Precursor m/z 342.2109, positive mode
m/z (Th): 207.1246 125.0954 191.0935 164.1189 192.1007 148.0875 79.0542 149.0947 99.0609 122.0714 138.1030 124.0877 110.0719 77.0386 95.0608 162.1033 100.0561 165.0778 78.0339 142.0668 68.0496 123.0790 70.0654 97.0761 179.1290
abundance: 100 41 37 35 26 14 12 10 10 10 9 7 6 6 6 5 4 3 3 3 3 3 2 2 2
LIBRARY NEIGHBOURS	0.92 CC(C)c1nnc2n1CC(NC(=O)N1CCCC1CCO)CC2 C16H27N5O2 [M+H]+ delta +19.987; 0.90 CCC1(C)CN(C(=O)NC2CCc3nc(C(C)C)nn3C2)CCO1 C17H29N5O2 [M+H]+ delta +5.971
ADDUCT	[M+H]+
FORMULA	C16H25F2N5O
RDBE	6
SMILES	CC(C)c1nnc2n1CC(NC(=O)N1CCC(F)(F)C(C)C1)CC2
INSTRUMENT	Bruker timsTOF Pro 2
COLLISION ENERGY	60 eV
CCS	182.2
